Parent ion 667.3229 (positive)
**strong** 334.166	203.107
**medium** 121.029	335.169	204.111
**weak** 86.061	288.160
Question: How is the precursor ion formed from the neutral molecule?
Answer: [2M+H]+
Question: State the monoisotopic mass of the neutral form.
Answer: 333.1576
Question: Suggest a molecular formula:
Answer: C18H23NO5
Question: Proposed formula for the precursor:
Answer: C36H47N2O10+
Question: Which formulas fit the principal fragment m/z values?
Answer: 334.166 C18H24NO5+, 203.107 C13H15O2+, 121.029 C7H5O2+
Question: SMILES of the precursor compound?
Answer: O=C(O)C1COCCN1C(=O)c1cccc(OC2CCCCC2)c1
Question: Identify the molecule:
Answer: 4-[3-(cyclohexyloxy)benzoyl]morpholine-3-carboxylic acid
Question: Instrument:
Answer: Bruker timsTOF Pro 2
Question: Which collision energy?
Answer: stepped 20/40/60 eV
Question: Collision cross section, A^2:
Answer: 257.5
